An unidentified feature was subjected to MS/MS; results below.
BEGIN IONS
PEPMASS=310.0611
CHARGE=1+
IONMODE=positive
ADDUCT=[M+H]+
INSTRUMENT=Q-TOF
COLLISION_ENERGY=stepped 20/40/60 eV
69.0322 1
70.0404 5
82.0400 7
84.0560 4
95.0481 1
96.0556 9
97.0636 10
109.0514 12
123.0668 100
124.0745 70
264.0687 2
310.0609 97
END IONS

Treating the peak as [M+H]+ leaves a neutral of 310.0611 - 1.0073 = 309.0538 Da.
Entry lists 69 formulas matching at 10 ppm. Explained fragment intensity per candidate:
C12H17Cl2NO4 +1.2 ppm, 100%
C11H11N5O4S +2.1 ppm, 100%
C17H12NO3P -5.4 ppm, 100%
Equally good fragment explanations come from C11H11N5O4S and C12H17Cl2NO4. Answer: C11H11N5O4S, with +2.1 ppm error and RDBE 9.
Can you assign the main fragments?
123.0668 C5H7N4+, loss of C6H5NO4S
109.0514 C4H5N4+, loss of C7H7NO4S
96.0556 C4H6N3+, loss of C7H6N2O4S
82.0400 C3H4N3+, loss of C8H8N2O4S
70.0404 C2H4N3+, loss of C9H8N2O4S
Proposed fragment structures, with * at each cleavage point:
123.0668 *N1CCCn2ncnc21
96.0556 *CCn1ncnc1*
82.0400 *Cn1ncnc1*
70.0404 *c1ncnn1*
Verdict: 4-(4-nitrobenzenesulfonyl)-4H,5H,6H,7H-[1,2,4]triazolo[1,5-a]pyrimidine, formula C11H11N5O4S, SMILES O=[N+]([O-])c1ccc(S(=O)(=O)N2CCCn3ncnc32)cc1.
